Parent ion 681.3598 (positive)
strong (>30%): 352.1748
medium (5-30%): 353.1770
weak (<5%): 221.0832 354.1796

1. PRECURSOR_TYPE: [2M+Na]+
2. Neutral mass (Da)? 329.1852
3. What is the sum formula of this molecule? C17H23N5O2
4. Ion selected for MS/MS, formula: C34H46N10NaO4+
5. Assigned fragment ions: 352.1748 C17H23N5NaO2+
6. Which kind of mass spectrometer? Bruker timsTOF Pro 2
7. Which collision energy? stepped 20/40/60 eV
8. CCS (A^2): 239.5
